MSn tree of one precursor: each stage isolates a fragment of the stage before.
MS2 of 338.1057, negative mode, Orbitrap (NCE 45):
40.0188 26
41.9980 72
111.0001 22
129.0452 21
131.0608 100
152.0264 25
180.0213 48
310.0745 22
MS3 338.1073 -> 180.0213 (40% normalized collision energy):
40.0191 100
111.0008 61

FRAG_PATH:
C19H17ClN3O- -(C10H10N2)-> C9H7ClNO-
adduct: [M-H]-
formula: C19H18ClN3O
smiles: O=C(Cc1c[nH]c2ncccc12)NC1(c2ccc(Cl)cc2)CCC1
